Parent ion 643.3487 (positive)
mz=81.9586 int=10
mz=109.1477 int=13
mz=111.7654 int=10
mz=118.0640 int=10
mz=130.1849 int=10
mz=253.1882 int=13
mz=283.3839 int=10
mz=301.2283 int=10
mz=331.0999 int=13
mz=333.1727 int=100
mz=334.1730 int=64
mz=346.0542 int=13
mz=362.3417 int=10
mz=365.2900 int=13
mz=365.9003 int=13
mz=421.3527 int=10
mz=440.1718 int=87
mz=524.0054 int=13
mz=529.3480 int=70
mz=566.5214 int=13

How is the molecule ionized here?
[2M+Na]+
Write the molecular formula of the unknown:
C18H22N4O
Identify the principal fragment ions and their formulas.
118.0640 C8H8N+
Best-matching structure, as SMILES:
CCc1ccccc1C(=O)NC1CCCN(c2ncccn2)C1
Instrument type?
Bruker timsTOF Pro 2
Energy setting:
60 eV
CCS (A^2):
246.3
